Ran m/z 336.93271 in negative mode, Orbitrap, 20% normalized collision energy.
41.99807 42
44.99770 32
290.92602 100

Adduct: [M+HCOO]-
Neutral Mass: 291.9345
Formula: C7H5IN2O3
Fragments: 290.92602 C7H4IN2O3-; 41.99807 CNO-
Class: Benzenoids > Benzene and substituted derivatives > Benzoic acids and derivatives
Name: 4-Iodo-3-nitrobenzamide
Smiles: NC(=O)c1ccc(I)c([N+](=O)[O-])c1
